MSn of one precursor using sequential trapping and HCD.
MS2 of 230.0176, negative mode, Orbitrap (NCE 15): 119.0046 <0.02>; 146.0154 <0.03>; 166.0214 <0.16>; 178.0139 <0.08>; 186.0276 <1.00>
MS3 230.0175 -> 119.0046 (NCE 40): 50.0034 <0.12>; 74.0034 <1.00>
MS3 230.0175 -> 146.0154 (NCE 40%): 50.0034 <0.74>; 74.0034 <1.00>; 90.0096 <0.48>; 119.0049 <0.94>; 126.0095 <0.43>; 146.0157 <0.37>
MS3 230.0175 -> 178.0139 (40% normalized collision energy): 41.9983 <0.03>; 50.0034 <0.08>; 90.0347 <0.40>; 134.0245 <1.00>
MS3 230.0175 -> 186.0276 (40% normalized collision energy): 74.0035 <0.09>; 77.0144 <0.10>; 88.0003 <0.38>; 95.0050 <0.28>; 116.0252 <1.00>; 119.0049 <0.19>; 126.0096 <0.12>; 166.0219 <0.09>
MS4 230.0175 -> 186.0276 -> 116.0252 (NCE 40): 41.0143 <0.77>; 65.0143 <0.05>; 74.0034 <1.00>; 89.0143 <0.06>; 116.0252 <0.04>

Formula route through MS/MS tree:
C8H3F3N3O2- -(CH2F2O2)-> C7HFN3-
C8H3F3N3O2- -(CO2)-> C7H3F3N3- -(CHF3)-> C6H2N3-
Question: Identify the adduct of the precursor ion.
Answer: [M-H]-
Question: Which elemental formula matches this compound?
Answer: C8H4F3N3O2
Question: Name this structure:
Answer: 8-(trifluoromethyl)-[1,2,4]triazolo[4,3-a]pyridine-3-carboxylic acid
Question: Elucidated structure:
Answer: O=C(O)c1nnc2c(C(F)(F)F)cccn12
